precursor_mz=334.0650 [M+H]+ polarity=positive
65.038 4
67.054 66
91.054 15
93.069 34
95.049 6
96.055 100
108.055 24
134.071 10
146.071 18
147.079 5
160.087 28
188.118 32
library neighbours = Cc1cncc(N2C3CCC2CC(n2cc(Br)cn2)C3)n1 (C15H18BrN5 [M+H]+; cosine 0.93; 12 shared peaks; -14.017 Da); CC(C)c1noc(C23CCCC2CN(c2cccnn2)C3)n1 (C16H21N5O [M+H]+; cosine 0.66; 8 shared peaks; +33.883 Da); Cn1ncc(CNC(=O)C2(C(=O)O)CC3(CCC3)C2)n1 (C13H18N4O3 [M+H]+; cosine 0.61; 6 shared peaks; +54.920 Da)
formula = C14H16BrN5
groups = piperidine; pyrrolidine; pyrazole; pyrimidine; aryl bromide
smiles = Brc1cnn(C2CC3CCC(C2)N3c2ncccn2)c1
instrument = Orbitrap ID-X
collision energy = 60% (normalized)
